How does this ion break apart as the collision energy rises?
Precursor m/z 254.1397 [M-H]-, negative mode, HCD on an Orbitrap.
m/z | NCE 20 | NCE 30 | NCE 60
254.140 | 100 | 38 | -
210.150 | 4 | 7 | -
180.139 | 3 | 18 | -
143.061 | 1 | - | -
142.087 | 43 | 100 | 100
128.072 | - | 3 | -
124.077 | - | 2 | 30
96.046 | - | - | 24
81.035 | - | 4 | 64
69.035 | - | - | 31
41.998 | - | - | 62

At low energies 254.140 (C13H20NO4-) dominates the spectrum; 142.087 (C7H12NO2-) does so at high energies.
Q: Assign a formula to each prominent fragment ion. 180.139 C11H18NO-; 142.087 C7H12NO2-; 124.077 C7H10NO-; 96.046 C5H6NO-; 81.035 C5H5O-; 69.035 C4H5O-; 41.998 CNO-
Proposed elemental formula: C13H21NO4
Assigned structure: O=C(O)CC1CCN(C(=O)CC2CCCO2)CC1
Known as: 2-{1-[2-(oxolan-2-yl)acetyl]piperidin-4-yl}acetic acid
